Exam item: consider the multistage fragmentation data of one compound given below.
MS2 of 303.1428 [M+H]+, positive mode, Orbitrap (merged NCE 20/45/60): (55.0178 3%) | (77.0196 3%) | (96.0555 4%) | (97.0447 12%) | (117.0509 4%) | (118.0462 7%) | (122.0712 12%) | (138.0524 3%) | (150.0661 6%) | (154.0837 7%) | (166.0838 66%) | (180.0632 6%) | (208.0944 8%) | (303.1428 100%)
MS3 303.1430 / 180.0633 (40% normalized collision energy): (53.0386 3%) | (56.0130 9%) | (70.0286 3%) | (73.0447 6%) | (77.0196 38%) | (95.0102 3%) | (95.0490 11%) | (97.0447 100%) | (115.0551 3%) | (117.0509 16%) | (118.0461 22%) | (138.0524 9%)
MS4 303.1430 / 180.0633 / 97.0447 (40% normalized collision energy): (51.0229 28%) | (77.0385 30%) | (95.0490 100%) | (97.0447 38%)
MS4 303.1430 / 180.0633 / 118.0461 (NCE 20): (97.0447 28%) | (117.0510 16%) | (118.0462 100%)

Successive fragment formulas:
C13H18F3N4O+, minus C6H9N3 gives C7H9F3NO+, minus CH3F2NO gives C6H6F+
C13H18F3N4O+, minus C6H9N3 gives C7H9F3NO+, minus C2H3FO gives C5H6F2N+
formula	C13H17F3N4O
smiles	O=C(C1CCc2nncn2C1)N1CCC(C(F)(F)F)CC1
